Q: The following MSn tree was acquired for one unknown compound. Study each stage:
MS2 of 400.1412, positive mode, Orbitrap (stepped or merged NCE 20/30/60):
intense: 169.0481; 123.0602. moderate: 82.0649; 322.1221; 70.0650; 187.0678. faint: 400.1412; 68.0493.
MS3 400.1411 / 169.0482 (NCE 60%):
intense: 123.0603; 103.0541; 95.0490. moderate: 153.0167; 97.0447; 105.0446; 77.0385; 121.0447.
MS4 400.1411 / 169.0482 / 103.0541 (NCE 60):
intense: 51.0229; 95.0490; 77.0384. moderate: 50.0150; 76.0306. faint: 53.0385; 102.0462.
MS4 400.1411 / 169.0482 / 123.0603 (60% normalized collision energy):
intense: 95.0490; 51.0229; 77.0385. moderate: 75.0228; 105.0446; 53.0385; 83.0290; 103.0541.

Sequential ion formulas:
C17H21F3N5OS+, minus C8H11F2N5O gives C9H10FS+, minus CH3FS gives C8H7+
C17H21F3N5OS+, minus C8H11F2N5O gives C9H10FS+, minus CH2S gives C8H8F+
Q: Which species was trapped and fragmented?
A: [M+H]+
Q: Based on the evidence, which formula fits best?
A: C17H20F3N5OS
Q: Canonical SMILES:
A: C(=O)(NCc1ccc(F)cc1CSC)c1nnn(C2CCNC2)c1C(F)F
